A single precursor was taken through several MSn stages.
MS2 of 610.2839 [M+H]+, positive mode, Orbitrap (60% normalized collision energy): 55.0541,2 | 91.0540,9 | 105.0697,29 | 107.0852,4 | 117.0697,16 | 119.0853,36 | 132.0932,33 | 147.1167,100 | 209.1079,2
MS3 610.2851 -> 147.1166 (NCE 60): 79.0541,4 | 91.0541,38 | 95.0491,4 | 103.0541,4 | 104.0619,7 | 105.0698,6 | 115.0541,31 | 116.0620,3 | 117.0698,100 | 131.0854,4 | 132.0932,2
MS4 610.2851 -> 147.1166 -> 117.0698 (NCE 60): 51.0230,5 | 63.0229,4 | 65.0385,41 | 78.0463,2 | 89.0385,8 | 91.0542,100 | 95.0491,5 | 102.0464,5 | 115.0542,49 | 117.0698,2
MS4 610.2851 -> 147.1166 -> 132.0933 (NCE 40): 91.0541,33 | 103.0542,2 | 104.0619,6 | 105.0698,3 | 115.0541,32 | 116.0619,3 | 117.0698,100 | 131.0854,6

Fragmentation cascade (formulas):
C35H40N5O3S+ -(C24H25N5O3S)-> C11H15+ -(C2H6)-> C9H9+
C35H40N5O3S+ -(C24H25N5O3S)-> C11H15+ -(CH3)-> C10H12+
- Candidate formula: C35H39N5O3S
- Which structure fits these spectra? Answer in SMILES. n1c(CCCc2ccc(-c3ccc(NS(=O)(=O)c4ccccc4)cn3)cc2)n(CC)c(=O)n1Cc1ccc(C(C)(C)C)cc1
